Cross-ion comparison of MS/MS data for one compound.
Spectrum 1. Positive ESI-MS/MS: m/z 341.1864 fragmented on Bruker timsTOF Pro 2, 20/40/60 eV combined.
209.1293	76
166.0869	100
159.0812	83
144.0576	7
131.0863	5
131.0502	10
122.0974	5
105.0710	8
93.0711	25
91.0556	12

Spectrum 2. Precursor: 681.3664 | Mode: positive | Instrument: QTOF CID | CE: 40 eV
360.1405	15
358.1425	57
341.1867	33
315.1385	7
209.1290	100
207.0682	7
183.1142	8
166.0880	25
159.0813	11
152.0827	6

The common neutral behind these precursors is 340.1791 from 341.1864 as [M+H]+; 340.1796 from 681.3664 as [2M+H]+.
What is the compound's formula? C20H24N2O3. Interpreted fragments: from the [2M+H]+ precursor, 341.1867 C20H25N2O3+; 209.1290 C11H17N2O2+; 183.1142 C9H15N2O2+; 166.0880 C9H12NO2+; 159.0813 C11H11O+. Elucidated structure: Cc1c(C(C)NC(=O)N2CC3CC4CC3C2C4O)oc2ccccc12.
